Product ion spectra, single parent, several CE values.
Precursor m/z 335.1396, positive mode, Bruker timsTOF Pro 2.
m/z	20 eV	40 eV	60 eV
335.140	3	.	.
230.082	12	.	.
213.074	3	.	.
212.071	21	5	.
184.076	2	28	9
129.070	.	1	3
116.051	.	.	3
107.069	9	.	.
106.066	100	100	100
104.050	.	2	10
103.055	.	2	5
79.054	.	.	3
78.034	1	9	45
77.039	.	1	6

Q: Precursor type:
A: [M+H]+
Q: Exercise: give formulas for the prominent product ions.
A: 230.082 C13H12NO3+; 212.071 C13H10NO2+; 184.076 C12H10NO+; 106.066 C7H8N+; 104.050 C7H6N+; 78.034 C5H4N+
Q: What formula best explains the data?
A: C20H18N2O3
Q: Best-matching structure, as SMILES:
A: CC(OC(=O)c1nc(-c2ccccc2)oc1C1CC1)c1ccccn1
